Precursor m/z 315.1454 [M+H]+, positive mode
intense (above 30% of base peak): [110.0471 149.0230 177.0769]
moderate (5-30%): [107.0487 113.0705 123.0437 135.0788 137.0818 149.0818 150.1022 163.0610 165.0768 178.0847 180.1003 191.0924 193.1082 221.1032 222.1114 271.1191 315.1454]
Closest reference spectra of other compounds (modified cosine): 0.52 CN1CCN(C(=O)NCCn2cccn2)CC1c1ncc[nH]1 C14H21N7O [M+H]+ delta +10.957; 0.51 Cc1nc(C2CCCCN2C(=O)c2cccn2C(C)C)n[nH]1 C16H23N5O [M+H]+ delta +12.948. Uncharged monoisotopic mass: 314.1379. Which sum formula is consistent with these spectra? C16H18N4O3. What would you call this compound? N-[2-(MORPHOLIN-4-YL)PYRIMIDIN-5-YL]-2-PHENOXYACETAMIDE. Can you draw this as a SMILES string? O=C(COc1ccccc1)Nc1cnc(N2CCOCC2)nc1. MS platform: Orbitrap ID-X. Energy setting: 45% (normalized).
